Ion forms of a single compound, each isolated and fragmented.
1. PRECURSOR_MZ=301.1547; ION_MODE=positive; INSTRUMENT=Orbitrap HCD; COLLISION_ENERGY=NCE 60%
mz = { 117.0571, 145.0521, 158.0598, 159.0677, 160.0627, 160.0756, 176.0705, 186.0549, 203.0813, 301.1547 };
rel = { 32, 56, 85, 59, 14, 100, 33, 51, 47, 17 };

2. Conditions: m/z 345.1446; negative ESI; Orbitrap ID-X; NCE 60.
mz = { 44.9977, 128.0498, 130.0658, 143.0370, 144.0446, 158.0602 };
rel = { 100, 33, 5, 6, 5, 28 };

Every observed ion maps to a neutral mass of 300.1474 from 301.1547 as [M+H]+; 300.1464 from 345.1446 as [M+HCOO]-.
Which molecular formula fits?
C17H20N2O3
Assign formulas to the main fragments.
from the [M+H]+ precursor, 186.0549 C11H8NO2+; 160.0756 C10H10NO+; 159.0677 C10H9NO+; 158.0598 C10H8NO+; 145.0521 C9H7NO+
Identify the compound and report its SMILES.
C1CC(CNC(=O)c2ccnc3ccc(OC)cc23)CCO1
